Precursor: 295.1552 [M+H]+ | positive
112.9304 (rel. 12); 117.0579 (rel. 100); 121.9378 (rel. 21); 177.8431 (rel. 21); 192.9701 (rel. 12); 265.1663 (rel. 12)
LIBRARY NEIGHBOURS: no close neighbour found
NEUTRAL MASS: 294.1481
FORMULA: C17H18N4O
FRAGMENTS: 117.0579 C8H7N+
SMILES: Cc1cc(C)c(C#N)c(N2CCC(Oc3ccncc3)C2)n1
INSTRUMENT: Bruker timsTOF Pro 2
COLLISION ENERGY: stepped 20/40/60 eV
CCS: 151.8
